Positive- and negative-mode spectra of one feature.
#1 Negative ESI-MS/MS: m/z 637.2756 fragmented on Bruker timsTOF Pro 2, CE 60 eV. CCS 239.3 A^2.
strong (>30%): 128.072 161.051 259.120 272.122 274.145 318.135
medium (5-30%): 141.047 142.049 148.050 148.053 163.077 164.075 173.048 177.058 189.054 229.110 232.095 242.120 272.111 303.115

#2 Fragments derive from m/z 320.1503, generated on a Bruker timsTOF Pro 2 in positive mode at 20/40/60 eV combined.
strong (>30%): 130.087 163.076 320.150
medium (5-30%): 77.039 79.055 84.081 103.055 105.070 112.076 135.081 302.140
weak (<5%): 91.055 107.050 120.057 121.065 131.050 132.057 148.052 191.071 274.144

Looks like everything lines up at 319.1414 from 637.2756 as [2M-H]-; 319.1430 from 320.1503 as [M+H]+ neutral.
Neutral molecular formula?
C17H21NO5
Assign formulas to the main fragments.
from the [2M-H]- precursor, 318.135 C17H20NO5-, 274.145 C16H20NO3-, 163.077 C10H11O2-, 148.053 C9H8O2-, 128.072 C6H10NO2-
Assigned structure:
COc1ccc2c(c1)CC(C(=O)N1CCCC(C(=O)O)C1)CO2
Identify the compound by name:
1-(6-methoxy-3,4-dihydro-2H-1-benzopyran-3-carbonyl)piperidine-3-carboxylic acid
